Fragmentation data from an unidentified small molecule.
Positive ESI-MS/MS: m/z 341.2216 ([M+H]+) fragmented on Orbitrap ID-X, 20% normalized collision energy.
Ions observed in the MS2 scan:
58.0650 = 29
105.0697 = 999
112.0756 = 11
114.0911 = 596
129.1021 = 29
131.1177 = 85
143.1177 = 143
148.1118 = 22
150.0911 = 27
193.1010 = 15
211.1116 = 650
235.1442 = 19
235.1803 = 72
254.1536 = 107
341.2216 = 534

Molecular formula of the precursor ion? C21H29N2O2+. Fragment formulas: 254.1536 C17H20NO+; 235.1803 C14H23N2O+; 211.1116 C15H15O+; 143.1177 C7H15N2O+; 131.1177 C6H15N2O+; 114.0911 C6H12NO+; 105.0697 C8H9+. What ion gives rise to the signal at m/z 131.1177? C6H15N2O+. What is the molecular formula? C21H28N2O2. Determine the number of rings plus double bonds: 9. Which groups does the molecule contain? secondary amine, tertiary amine, benzene ring, morpholine. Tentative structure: C1CN(CCNCc2ccccc2OCc2ccc(C)cc2)CCO1. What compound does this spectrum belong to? N-{2-[(4-methylbenzyl)oxy]benzyl}-2-(morpholin-4-yl)ethanamine.
